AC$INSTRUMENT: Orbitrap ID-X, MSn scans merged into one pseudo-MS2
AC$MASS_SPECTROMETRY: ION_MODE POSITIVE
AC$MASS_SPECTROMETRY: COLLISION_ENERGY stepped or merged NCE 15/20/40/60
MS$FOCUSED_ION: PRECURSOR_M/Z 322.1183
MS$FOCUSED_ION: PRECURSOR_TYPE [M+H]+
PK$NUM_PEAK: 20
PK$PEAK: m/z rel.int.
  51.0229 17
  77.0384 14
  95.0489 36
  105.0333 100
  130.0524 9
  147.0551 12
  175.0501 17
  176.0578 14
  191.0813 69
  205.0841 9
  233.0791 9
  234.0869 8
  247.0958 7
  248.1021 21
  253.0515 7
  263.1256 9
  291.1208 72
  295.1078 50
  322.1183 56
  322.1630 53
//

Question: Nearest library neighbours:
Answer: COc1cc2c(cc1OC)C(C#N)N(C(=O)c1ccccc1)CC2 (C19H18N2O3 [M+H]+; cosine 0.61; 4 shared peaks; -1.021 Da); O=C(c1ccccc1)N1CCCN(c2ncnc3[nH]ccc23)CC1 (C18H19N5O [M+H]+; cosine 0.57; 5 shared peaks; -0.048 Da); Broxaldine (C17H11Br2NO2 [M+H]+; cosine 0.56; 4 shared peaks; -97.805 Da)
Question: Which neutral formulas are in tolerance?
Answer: C18H15N3O3 (-1.0 ppm), C11H20F4NO3P (-2.1 ppm), C12H20ClF4NO2 (-2.6 ppm), C11H12FN9O2 (+3.8 ppm), C12H21Cl2N5O (-4.0 ppm); 24 CHNOPSFCl formulas within 5 ppm
Question: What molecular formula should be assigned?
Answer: C18H15N3O3
Question: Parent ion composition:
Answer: C18H16N3O3+
Question: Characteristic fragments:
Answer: 105.0333 = benzoyl, 77.0384 = phenyl
Question: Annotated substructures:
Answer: amide; methoxy; nitrile; benzene ring
Question: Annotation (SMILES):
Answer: COc1cc2c(cc1OC)C(C#N)N(C(=O)c1ccccc1)N=C2
